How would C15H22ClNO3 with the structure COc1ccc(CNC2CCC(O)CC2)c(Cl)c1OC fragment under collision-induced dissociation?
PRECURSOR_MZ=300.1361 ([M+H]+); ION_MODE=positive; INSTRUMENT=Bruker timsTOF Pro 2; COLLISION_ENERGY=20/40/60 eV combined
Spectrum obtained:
"idx","mass","norm. int.","Ion"
"1","185.0370","1000","C9H10ClO2+"
"2","141.0105","110","C7H6ClO+"
"3","135.0445","82","C8H7O2+"
"4","107.0494","215","C7H7O+"
"5","105.0339","46","C7H5O+"
"6","77.0387","47","C6H5+"
Collision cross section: 172.2
